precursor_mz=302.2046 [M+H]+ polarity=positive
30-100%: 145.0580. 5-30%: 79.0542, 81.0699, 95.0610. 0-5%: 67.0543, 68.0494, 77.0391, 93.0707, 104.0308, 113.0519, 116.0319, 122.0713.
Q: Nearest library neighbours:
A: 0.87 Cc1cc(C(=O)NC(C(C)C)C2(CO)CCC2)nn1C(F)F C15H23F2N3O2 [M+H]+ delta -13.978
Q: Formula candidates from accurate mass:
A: C10H23N9O2 (-0.5 ppm), C12H26F3N3O2 (-1.3 ppm), C15H25F2N3O (+2.5 ppm), C15H28FN3S (-4.9 ppm), C18H24FN3 (+6.3 ppm); 8 CHNOPSFCl formulas within 10 ppm
Q: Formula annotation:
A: C15H25F2N3O
Q: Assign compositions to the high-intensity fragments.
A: 145.0580 C6H7F2N2+; 81.0699 C6H9+; 79.0542 C6H7+
Q: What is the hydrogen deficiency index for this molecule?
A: 4
Q: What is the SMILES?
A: C(NCc1cn(C)nc1C(F)F)(C(C)C)C1(CO)CCC1
Q: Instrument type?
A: Bruker timsTOF Pro 2
Q: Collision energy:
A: 60 eV
Q: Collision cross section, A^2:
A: 166.6
